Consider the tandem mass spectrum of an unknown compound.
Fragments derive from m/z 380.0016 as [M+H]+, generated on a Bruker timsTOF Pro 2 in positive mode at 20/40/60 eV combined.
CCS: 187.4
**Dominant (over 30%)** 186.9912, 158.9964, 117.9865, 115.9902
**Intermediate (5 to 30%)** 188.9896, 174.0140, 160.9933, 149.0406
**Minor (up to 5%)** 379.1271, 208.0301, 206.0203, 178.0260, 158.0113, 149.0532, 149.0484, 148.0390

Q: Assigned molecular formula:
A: C13H9Cl2F2N3O4
Q: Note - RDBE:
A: 9
Q: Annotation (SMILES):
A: c1(NC(=O)Cn2cc(Cl)c(=O)[nH]c2=O)ccc(OC(F)F)c(Cl)c1
